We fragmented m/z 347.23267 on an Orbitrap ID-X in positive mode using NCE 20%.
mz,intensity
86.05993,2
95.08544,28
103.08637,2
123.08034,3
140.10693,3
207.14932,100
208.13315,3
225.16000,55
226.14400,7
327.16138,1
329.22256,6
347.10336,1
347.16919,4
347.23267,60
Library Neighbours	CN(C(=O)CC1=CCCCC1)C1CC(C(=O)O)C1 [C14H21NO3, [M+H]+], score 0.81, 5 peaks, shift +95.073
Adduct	[M+H]+
Formula	C20H30N2O3
Fragments	225.16000 C12H21N2O2+, 207.14932 C12H19N2O+, 95.08544 C7H11+
Smiles	O=C(NC1COCC1NC(=O)C1CCC=CCC1)C1CCC=CCC1
